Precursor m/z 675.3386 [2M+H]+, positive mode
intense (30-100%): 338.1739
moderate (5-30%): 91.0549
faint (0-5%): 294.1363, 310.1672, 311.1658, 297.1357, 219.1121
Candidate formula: C17H19N7O. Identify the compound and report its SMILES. CN1CC(CNc2ncnc3c2nnn3Cc2ccccc2)CC1=O. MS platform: Bruker timsTOF Pro 2. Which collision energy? stepped 20/40/60 eV. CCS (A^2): 245.3.
